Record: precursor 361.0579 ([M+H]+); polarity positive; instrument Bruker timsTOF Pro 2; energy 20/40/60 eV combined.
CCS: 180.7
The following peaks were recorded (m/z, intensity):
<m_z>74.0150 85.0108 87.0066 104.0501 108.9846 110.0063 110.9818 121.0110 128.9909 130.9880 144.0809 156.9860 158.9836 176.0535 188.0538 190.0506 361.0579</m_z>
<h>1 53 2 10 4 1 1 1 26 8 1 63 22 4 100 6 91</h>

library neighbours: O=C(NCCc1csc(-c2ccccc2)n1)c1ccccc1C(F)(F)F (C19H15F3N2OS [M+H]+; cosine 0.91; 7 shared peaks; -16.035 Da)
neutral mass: 360.0499
candidate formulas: C18H14ClFN2OS (+1.9 ppm), C10H12N6O7S (+5.0 ppm), C15H10ClFN6O2 (-8.8 ppm); 156 CHNOPSFCl formulas within 10 ppm
formula: C18H14ClFN2OS
fragments: 128.9909 C6H3ClF+
smiles: O=C(NCCc1csc(-c2ccccc2)n1)c1cccc(Cl)c1F
